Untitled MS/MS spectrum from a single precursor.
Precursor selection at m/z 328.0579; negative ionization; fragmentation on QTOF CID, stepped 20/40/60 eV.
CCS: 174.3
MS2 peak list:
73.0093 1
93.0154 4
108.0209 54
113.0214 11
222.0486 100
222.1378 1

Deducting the [M-H]- adduct from the precursor gives 328.0579 + 1.0073 = 329.0652 Da.
Formula: C13H13F2N3O3S, +1.8 ppm, RDBE 8 (one of 82 candidates at 10 ppm).
Candidate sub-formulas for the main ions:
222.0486 C10H6F2N3O-, loss of C3H6O2S
113.0214 C6H3F2-, loss of C7H9N3O3S
Matched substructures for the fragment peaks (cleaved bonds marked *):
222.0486 *n1ccc(NC(=O)c2ccc(F)c(F)c2)n1
113.0214 *c1ccc(F)c(F)c1
Conclusion: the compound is Fc1cc(C(=O)Nc2ccn(CCS(C)(=O)=O)n2)ccc1F, formula C13H13F2N3O3S.
